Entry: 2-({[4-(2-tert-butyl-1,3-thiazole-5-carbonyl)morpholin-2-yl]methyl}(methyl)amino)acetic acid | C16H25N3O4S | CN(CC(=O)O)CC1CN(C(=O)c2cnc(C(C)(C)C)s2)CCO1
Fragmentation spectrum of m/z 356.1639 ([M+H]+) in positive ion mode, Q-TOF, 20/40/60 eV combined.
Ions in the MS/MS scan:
<pre>
m/z 82.065 intensiteit 19 = C5H8N+
m/z 83.049 intensiteit 3 = C5H7O+
m/z 83.990 intensiteit 28 = C3H2NS+
m/z 102.055 intensiteit 4 = C4H8NO2+
m/z 108.045 intensiteit 11 = C6H6NO+
m/z 126.092 intensiteit 32 = C7H12NO+
m/z 128.071 intensiteit 13 = C6H10NO2+
m/z 140.054 intensiteit 32 = C7H10NS+
m/z 168.049 intensiteit 55 = C8H10NOS+
m/z 212.074 intensiteit 3 = C10H14NO2S+
m/z 267.118 intensiteit 11 = C13H19N2O2S+
m/z 274.155 intensiteit 5
m/z 356.165 intensiteit 100 = C16H26N3O4S+
</pre>
Ion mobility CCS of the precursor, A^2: 187.8
